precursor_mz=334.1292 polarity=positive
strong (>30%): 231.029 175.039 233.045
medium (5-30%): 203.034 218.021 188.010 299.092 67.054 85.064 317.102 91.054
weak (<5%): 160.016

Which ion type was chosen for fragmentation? [M+NH4]+. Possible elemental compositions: C10H16N6O4S (0.0 ppm), C17H16O6 (+2.2 ppm), C12H17ClF4N2O (-3.7 ppm), C15H21FO2S2 (-4.2 ppm); 30 CHNOPSFCl formulas within 5 ppm. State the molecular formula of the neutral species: C17H16O6. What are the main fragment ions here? 233.045 C12H9O5+; 231.029 C12H7O5+; 175.039 C10H7O3+. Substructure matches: methoxy, benzene ring, furan, epoxide. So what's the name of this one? Byakangelicol. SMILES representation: COc1c2ccoc2c(OCC2OC2(C)C)c2oc(=O)ccc12. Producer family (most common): Apiaceae. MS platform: Orbitrap ID-X. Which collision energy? stepped or merged NCE 15/20/60.
